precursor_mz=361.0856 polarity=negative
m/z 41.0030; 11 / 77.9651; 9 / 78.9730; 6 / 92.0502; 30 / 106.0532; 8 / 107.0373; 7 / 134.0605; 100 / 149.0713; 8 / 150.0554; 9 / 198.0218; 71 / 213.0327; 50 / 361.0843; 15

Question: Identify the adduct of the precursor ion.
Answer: [M-H]-
Question: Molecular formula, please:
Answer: C17H18N2O5S
Question: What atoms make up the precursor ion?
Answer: C17H17N2O5S-
Question: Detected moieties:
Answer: carboxylic acid, amide, sulfonamide, benzene ring
Question: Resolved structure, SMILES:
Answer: O=S(=O)(NC(Cc1ccccc1)C(=O)O)c1ccc(NC(C)=O)cc1
Question: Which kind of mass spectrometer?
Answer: Orbitrap ID-X, MSn scans merged into one pseudo-MS2
Question: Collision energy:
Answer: stepped or merged NCE 20/30/40/60
